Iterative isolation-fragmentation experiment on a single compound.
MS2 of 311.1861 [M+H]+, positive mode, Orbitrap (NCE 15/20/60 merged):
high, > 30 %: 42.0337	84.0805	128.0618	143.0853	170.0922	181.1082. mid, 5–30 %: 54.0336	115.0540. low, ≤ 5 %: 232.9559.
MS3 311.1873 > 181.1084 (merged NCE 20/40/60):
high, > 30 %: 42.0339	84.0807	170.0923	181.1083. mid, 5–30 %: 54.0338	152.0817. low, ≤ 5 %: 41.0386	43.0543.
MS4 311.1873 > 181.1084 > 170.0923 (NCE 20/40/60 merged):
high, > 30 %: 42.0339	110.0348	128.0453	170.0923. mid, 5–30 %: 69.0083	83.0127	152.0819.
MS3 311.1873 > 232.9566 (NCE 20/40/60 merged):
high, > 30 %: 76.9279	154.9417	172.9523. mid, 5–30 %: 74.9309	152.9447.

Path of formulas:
C18H23N4O+ -(C10H10)-> C8H13N4O+
- What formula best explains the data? C18H22N4O
- Identify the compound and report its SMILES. Cc1c(C(=O)N2CC=C(c3ccccc3)CC2)nnn1C(C)C
